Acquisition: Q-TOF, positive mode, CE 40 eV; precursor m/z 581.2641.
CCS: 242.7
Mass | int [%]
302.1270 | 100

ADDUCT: [2M+Na]+
FORMULA: C17H17N3O
FRAGMENTS: 302.1270 C17H17N3NaO+
